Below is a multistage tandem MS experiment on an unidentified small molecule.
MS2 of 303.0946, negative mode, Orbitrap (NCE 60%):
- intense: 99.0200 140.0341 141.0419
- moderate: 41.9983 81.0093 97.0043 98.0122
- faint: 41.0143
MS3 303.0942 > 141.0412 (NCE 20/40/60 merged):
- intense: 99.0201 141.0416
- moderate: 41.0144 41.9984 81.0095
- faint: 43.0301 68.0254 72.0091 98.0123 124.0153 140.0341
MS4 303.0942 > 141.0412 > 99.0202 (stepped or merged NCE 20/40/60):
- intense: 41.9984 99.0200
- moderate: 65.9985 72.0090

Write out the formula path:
C10H15N4O7- -(C6H10O5)-> C4H5N4O2- -(CH2N2)-> C3H3N2O2-
adduct	[M-H]-
formula	C10H16N4O7
smiles	O(c1c(N)[nH]c(N)nc1=O)C1OC(CO)C(O)C(O)C1O
name	Vicine
